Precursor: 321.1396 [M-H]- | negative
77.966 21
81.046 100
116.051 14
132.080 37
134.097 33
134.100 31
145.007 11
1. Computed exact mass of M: 322.1463
2. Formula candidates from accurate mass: C23H18N2 (-0.4 ppm), C15H22N4O2S (+1.6 ppm), C12H23FN4O3S (-1.9 ppm), C8H22F3N6O2P (-7.8 ppm), C12H26N4O2S2 (-8.8 ppm); 38 CHNOPSFCl formulas within 10 ppm
3. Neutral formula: C15H22N4O2S
4. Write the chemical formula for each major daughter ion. 134.097 C9H12N-, 132.080 C9H10N-, 81.046 C4H5N2-
5. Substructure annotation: aniline nitrogen; sulfonamide; benzene ring; pyrazole
6. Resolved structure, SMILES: CCN(CCNS(=O)(=O)c1cnn(C)c1)c1ccccc1C
7. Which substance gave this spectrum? N-{2-[ethyl(2-methylphenyl)amino]ethyl}-1-methyl-1H-pyrazole-4-sulfonamide
8. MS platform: Bruker timsTOF Pro 2
9. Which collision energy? 40 eV
10. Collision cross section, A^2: 180.7
